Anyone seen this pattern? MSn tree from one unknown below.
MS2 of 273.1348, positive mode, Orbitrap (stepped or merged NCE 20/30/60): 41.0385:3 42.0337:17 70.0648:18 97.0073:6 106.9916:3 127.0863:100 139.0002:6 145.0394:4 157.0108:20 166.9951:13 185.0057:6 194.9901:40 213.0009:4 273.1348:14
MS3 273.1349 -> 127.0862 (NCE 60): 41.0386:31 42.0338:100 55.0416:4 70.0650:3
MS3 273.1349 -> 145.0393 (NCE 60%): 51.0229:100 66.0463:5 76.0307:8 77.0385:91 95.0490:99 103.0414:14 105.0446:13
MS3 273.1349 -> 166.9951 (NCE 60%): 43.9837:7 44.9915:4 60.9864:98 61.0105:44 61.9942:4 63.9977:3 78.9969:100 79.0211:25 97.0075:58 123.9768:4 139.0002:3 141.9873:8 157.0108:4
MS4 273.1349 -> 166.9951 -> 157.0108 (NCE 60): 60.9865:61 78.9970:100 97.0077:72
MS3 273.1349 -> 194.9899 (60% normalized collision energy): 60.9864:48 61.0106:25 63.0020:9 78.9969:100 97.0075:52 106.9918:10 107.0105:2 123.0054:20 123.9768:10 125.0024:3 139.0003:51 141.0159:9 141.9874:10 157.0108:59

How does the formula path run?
C14H17N4O2+ -(C8H6N2O)-> C6H11N2O+
C14H17N4O2+ -(C6H12N2O)-> C8H5N2O+
1. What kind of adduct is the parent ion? [M+H]+
2. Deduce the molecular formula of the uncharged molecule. C14H16N4O2
3. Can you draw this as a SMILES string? c1(-c2noc(N3CC(=O)N(C)C(C)C3)n2)ccccc1
